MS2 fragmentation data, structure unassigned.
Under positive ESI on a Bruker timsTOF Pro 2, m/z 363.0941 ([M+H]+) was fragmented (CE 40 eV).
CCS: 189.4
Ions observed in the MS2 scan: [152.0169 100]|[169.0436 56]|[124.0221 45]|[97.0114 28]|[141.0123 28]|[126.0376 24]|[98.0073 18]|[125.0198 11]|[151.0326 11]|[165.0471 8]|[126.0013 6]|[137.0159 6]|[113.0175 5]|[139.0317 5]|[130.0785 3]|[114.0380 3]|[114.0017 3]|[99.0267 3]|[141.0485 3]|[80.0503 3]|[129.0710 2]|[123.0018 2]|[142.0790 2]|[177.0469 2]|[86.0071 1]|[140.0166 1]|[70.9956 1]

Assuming [M+H]+, what neutral mass results? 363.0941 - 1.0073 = 362.0868 Da.
formula_candidates=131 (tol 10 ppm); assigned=C18H19ClN2O2S; error=+3.4 ppm; rdbe=10
Diagnostic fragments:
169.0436 C7H9N2OS+, loss of C11H11ClO
152.0169 C7H6NOS+, loss of C11H14ClNO
141.0123 C5H5N2OS+, loss of C13H15ClO
126.0376 C6H8NS+, loss of C12H12ClNO2
124.0221 C6H6NS+, loss of C12H14ClNO2
Verdict: N-[4-(4-chlorophenyl)oxan-4-yl]-4-cyclopropyl-1,3-thiazole-5-carboxamide, formula C18H19ClN2O2S, SMILES O=C(NC1(c2ccc(Cl)cc2)CCOCC1)c1scnc1C1CC1.
